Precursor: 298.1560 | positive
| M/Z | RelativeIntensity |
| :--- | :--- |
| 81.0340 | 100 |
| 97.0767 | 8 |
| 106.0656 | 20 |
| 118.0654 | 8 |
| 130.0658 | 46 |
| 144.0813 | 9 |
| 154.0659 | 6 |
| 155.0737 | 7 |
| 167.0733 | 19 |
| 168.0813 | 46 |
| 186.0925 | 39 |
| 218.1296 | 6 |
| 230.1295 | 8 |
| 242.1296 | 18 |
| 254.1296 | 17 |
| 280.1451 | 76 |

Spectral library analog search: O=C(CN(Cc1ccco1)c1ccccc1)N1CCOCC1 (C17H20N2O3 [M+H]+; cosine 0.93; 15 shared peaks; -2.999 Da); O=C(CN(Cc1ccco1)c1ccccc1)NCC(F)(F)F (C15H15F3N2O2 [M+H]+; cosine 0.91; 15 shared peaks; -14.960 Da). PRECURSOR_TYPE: [M+H]+. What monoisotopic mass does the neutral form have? 297.1477. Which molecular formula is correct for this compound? C17H19N3O2. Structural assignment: CN(CCC#N)C(=O)CN(Cc1ccco1)c1ccccc1. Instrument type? Bruker timsTOF Pro 2. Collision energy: 20/40/60 eV combined.
